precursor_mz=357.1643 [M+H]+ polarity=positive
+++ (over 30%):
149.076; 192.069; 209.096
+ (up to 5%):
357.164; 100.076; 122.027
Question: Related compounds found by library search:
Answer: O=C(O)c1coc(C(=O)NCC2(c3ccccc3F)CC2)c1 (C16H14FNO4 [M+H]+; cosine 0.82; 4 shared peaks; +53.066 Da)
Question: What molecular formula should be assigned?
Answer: C17H25FN2O3S
Question: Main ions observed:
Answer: 209.096 C7H17N2O3S+, 192.069 C7H14NO3S+, 149.076 C10H10F+
Question: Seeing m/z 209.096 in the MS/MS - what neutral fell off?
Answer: C10H9F
Question: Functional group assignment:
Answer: tertiary amine, sulfonamide, benzene ring, morpholine, aryl fluoride
Question: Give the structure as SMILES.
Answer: O=S(=O)(CCCN1CCOCC1)NC1CCCc2ccc(F)cc21
Question: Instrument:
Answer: Orbitrap ID-X
Question: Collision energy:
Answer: 30% (normalized)
